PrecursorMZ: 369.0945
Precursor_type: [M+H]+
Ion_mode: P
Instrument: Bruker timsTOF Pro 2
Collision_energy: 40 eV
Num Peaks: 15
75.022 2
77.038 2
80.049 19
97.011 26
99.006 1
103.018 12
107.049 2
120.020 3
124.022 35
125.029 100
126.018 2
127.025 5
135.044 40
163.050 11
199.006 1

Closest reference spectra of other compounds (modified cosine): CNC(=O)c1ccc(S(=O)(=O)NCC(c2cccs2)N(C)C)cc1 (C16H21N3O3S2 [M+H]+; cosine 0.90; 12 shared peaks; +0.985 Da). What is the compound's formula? C16H20N2O4S2. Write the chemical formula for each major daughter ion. 135.044 C8H7O2+, 125.029 C6H7NS+, 124.022 C6H6NS+, 103.018 C7H3O+, 97.011 C5H5S+. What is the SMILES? c1cc(S(=O)(=O)NCC(c2cccs2)N(C)C)ccc1C(=O)OC. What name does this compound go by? methyl 4-{[2-(dimethylamino)-2-(thiophen-2-yl)ethyl]sulfamoyl}benzoate.
